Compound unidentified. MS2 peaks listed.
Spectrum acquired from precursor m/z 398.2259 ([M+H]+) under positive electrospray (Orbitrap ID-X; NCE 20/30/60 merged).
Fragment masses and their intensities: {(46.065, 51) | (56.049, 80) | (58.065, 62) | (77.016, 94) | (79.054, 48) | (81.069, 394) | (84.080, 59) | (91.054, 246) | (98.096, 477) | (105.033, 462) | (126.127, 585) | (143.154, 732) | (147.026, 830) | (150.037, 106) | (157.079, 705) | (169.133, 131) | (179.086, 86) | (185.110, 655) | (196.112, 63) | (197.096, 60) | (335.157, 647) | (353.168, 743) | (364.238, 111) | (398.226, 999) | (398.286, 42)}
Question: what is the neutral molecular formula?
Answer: C23H31N3OS
Question: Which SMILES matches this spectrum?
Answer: N(C(=S)NC(c1ccccc1)C(O)c1ccccc1)C1CCCCC1N(C)C
